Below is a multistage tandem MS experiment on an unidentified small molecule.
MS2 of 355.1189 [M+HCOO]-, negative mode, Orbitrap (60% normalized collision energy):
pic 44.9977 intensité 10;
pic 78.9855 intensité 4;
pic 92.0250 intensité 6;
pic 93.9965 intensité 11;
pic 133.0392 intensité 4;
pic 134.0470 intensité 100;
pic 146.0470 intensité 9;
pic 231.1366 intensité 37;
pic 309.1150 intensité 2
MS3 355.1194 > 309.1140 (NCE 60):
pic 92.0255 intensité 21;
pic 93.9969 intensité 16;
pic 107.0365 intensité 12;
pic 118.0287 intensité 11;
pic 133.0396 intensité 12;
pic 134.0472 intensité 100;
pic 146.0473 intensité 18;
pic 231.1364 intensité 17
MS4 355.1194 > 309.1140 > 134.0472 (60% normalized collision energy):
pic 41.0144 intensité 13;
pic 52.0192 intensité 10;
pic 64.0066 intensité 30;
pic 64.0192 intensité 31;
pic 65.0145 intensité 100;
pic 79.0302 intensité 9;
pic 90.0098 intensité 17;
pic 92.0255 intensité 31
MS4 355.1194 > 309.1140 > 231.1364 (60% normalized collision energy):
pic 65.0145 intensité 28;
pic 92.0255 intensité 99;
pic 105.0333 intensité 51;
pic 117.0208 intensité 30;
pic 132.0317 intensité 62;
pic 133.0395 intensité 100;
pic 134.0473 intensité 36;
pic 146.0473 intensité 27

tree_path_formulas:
C13H19N6O4S- -(CH2O2)-> C12H17N6O2S- -(C7H13NO2S)-> C5H4N5-
C13H19N6O4S- -(CH2O2)-> C12H17N6O2S- -(CH2O2S)-> C11H15N6-
Formula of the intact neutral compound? C12H18N6O2S
Please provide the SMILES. C1CC(CNc2ncnc3[nH]ncc23)CCN1S(C)(=O)=O
